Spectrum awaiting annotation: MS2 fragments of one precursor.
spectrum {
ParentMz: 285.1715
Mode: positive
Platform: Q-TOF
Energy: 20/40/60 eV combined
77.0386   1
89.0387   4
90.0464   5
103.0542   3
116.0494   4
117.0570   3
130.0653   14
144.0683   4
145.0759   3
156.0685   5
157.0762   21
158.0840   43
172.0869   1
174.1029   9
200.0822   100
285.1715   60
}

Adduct [M+H]+ -> M = 285.1715 - 1.0073 = 284.1642 Da
Exam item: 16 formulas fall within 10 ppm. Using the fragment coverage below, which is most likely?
C8H22ClFN8 +0.8 ppm, 48%
C16H20N4O +1.8 ppm, 100%
C9H17FN10 +7.2 ppm, 55%
With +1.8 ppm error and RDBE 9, C16H20N4O fits the fragments better than the alternatives.
So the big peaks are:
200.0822 C11H10N3O+, loss of C5H11N
174.1029 C10H12N3+, loss of C6H9NO
158.0840 C10H10N2+, loss of C6H11N2O
157.0762 C10H9N2+, loss of C6H12N2O
156.0685 C10H8N2+, loss of C6H13N2O
Fragment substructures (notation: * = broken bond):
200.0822 *C(=O)NCc1cccc(-n2ccnc2)c1
174.1029 *NCc1cccc(-n2ccnc2)c1
158.0840 *Cc1cccc(-n2ccnc2)c1
157.0762 *Cc1cccc(-n2ccnc2)c1
Annotation: O=C(NCCC1CC1)NCc1cccc(-n2ccnc2)c1, C16H20N4O
